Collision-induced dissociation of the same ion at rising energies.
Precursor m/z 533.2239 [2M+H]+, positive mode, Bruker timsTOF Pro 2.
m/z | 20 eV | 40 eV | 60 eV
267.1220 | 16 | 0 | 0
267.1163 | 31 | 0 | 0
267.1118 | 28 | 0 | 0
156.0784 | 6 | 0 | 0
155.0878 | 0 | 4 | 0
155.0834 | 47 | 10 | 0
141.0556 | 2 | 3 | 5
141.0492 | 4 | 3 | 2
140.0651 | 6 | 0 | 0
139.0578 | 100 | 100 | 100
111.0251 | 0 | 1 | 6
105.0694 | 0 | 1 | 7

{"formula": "C13H18N2O2S", "smiles": "Cc1cc(C(C)NC(=O)C2CNC(=O)C2)c(C)s1"}
